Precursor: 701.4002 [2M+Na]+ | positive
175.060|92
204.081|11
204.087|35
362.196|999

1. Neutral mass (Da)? 339.2059
2. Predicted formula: C19H25N5O
3. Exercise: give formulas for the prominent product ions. 362.196 C19H25N5NaO+, 204.087 C9H10N5O+, 175.060 C6H8N4NaO+
4. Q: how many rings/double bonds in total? 10
5. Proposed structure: CC(NC(=O)N1CC2CCCCC21c1ccccc1)c1nncn1C
6. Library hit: N-[1-(4-methyl-4H-1,2,4-triazol-3-yl)ethyl]-6-phenyl-7-azabicyclo[4.2.0]octane-7-carboxamide
7. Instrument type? Bruker timsTOF Pro 2
8. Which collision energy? stepped 20/40/60 eV
9. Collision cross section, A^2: 262.0
